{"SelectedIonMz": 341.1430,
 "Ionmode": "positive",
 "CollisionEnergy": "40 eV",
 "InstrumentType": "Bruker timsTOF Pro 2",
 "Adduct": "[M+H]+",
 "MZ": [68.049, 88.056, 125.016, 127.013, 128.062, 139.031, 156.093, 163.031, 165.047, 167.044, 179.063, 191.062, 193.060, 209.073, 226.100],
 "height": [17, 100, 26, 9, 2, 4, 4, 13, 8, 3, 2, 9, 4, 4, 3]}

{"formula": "C17H22ClFN2O2", "groups": "amide, secondary amine, benzene ring, pyrrolidine, aryl chloride", "smiles": "O=C(NCC1(c2ccccc2Cl)CCOCC1)C1CC(F)CN1", "name": "(2R,4S)-N-{[4-(2-chlorophenyl)oxan-4-yl]methyl}-4-fluoropyrrolidine-2-carboxamide"}
